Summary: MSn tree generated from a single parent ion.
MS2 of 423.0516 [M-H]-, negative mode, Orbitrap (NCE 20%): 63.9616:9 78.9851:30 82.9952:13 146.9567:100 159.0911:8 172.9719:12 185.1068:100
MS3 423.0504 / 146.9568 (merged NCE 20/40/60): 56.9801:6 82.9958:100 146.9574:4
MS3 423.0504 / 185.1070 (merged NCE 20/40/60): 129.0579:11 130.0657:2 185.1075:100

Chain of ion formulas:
C18H19N2O4S3-, minus C14H16N2O2S gives C4H3O2S2-
C18H19N2O4S3-, minus C6H6O4S3 gives C12H13N2-
formula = C18H20N2O4S3
smiles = C1(NCCc2c[nH]c3ccccc23)CS(=O)(=O)CC1S(=O)(=O)c1cccs1
